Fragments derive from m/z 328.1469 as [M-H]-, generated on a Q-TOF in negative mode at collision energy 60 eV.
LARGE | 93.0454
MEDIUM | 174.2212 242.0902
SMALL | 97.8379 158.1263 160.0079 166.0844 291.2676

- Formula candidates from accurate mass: C18H20FN3O2 (+0.7 ppm), C20H24ClNO (-1.4 ppm), C16H25FNO3P (-4.4 ppm), C10H25ClFN7S (-7.0 ppm), C16H19F4N3 (+8.1 ppm); 39 CHNOPSFCl formulas within 10 ppm
- Candidate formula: C18H20FN3O2
- Suggested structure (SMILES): CC(C)(C(=O)NCCC(=O)Nc1ccncc1)c1ccc(F)cc1
